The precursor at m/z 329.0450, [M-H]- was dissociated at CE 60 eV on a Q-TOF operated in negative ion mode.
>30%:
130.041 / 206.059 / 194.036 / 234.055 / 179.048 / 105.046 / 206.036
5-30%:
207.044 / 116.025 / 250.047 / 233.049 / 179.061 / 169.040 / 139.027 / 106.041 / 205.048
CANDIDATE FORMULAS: C15H11ClN4O3 (+0.9 ppm), C16H6F4N4 (-1.8 ppm), C14H8F2N6S (+7.1 ppm), C11H17Cl2FN2O4 (-8.1 ppm), C21H8F2O2 (+9.2 ppm); 106 CHNOPSFCl formulas within 10 ppm
FORMULA: C15H11ClN4O3
FRAGMENTS: 169.040 C10H5N2O-, 105.046 C6H5N2-
GROUPS: carboxylic acid, benzene ring, imidazole, pyrimidine
SMILES: Cn1cnc(C=C(Cl)c2nc3cc(C(=O)O)ccc3c(=O)[nH]2)c1
NAME: 2-[1-chloro-2-(1-methyl-1H-imidazol-4-yl)ethenyl]-4-oxo-3,4-dihydroquinazoline-7-carboxylic acid
